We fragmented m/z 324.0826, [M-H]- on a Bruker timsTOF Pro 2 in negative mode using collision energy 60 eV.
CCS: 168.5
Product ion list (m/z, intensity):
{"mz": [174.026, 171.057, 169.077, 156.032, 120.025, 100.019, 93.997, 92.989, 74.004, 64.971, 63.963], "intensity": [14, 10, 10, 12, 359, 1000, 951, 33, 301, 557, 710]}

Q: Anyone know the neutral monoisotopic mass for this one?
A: 325.0896
Q: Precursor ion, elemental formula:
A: C14H15FN3O3S-
Q: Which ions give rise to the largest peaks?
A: 120.025 C7H3FN-; 100.019 C7H2N-; 93.997 CH4NO2S-; 64.971 HO2S-; 63.963 O2S-
Q: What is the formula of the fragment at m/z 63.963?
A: O2S-
Q: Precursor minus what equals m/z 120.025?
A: C7H12N2O3S
Q: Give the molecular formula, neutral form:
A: C14H16FN3O3S
Q: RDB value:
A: 8
Q: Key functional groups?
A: amide; nitrile; sulfonamide; benzene ring; piperidine; aryl fluoride
Q: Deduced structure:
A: CNS(=O)(=O)C1CCCN(C(=O)c2ccc(F)c(C#N)c2)C1
